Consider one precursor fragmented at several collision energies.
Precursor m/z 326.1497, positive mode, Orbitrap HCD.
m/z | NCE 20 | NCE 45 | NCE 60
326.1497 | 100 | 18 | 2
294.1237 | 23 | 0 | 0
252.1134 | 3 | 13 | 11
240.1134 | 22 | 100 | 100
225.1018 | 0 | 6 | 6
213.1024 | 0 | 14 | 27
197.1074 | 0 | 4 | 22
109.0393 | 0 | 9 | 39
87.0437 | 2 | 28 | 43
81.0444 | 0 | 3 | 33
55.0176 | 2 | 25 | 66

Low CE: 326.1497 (C18H20N3O3+) most intense. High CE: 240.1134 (C14H14N3O+) most intense.
ADDUCT	[M+H]+
FORMULA	C18H19N3O3
SMILES	c1(C)cc(-c2cc3c(=O)n(CCC(=O)OC)ccn3n2)ccc1C
